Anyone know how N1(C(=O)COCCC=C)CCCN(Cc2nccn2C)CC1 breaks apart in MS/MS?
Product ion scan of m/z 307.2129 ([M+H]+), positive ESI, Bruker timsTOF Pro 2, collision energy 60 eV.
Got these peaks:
```text
[70.0649, 0.03] [C4H8N+]
[82.0650, 0.05] [C5H8N+]
[83.0603, 0.02] [C4H7N2+]
[84.0810, 0.03] [C5H10N+]
[95.0606, 1.00] [C5H7N2+]
[98.0603, 0.05] [C5H8NO+]
[112.0757, 0.02] [C6H10NO+]
[128.0710, 0.03] [C6H10NO2+]
[182.1177, 0.11] [C10H16NO2+]
```
CCS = 169.8
